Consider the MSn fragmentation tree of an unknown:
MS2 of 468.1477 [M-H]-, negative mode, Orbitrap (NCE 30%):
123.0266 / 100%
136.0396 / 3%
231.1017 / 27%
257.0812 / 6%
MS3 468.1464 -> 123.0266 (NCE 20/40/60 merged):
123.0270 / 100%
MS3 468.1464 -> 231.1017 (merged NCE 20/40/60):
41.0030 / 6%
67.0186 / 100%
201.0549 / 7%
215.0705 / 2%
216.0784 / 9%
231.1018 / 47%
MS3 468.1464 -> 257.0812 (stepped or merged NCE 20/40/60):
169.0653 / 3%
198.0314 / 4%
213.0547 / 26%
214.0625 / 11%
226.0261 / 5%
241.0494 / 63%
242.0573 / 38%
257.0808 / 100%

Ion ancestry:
C25H26NO6S- -(C18H19NO6)-> C7H7S-
C25H26NO6S- -(C11H11NO3S)-> C14H15O3-
C25H26NO6S- -(C10H13NO2S)-> C15H13O4-
{"formula": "C25H27NO6S", "smiles": "COc1ccc2c(C)c(CCC(=O)NC(CSCc3ccccc3)C(=O)O)c(=O)oc2c1C", "name": "EiM07-20368"}
